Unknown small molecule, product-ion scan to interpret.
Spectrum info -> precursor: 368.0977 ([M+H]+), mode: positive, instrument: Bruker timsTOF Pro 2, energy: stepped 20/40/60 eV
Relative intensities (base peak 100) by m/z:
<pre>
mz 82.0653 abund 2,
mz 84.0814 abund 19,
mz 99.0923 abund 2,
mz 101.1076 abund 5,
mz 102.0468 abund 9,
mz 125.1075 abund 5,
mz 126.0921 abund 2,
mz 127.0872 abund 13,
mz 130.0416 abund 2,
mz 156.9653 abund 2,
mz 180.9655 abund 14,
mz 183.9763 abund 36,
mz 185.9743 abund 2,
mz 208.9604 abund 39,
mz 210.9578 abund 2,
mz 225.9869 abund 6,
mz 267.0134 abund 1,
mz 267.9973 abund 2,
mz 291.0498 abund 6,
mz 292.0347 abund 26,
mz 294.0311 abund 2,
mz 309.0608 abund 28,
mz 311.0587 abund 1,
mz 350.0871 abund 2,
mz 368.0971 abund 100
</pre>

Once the [M+H]+ adduct is accounted for, M = 368.0977 - 1.0073 = 367.0904 Da.
The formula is C16H22BrN3O2 (+2.4 ppm, RDBE 7).
The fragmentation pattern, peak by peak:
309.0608 C14H18BrN2O+, loss of C2H5NO
292.0347 C14H15BrNO+, loss of C2H8N2O
208.9604 C9H6BrO+, loss of C7H17N3O
183.9763 C7H7BrN+, loss of C9H16N2O2
84.0814 C5H10N+, loss of C11H13BrN2O2
Fragmentation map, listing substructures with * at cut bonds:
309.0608 *C(CC(=O)N1CCCC1CN)c1ccc(Br)cc1
292.0347 *CC1CCCN1C(=O)CC(*)c1ccc(Br)cc1
208.9604 *C(=O)CC(*)c1ccc(Br)cc1
183.9763 *NC(*)c1ccc(Br)cc1
Final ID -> CC(=O)NC(CC(=O)N1CCCC1CN)c1ccc(Br)cc1 | C16H22BrN3O2
